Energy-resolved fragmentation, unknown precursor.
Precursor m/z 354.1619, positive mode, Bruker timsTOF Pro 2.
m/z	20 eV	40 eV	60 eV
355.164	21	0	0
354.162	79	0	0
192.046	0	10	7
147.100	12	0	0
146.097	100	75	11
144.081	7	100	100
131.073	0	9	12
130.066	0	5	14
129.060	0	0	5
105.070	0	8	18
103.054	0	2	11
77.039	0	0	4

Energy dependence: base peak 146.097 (C10H12N+) at low CE -> 144.081 (C10H10N+) at high CE.
1. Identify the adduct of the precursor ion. [M+H]+
2. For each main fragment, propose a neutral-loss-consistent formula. 192.046 C10H7FNO2+, 146.097 C10H12N+, 144.081 C10H10N+, 131.073 C9H9N+, 130.066 C9H8N+, 105.070 C8H9+, 103.054 C8H7+
3. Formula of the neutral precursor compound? C20H20FN3O2
4. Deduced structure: CN1Cc2ccccc2C(NC(=O)c2cc3c(cc2F)NC(=O)CC3)C1
